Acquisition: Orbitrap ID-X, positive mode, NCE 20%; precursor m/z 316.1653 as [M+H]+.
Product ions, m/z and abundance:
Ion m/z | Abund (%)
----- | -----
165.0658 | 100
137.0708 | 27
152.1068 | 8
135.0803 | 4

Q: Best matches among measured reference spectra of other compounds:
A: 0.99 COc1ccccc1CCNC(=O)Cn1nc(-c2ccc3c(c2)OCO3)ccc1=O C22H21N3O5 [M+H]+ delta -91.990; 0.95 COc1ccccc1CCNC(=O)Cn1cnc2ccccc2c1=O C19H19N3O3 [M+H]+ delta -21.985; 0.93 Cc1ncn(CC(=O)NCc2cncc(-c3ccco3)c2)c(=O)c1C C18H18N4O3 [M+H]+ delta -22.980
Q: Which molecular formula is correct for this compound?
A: C17H21N3O3
Q: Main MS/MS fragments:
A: 165.0658 C8H9N2O2+; 152.1068 C9H14NO+; 137.0708 C7H9N2O+; 135.0803 C9H11O+
Q: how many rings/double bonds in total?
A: 9
Q: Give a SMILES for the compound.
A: COc1ccccc1CCNC(=O)C(C)n1nc(C)ccc1=O
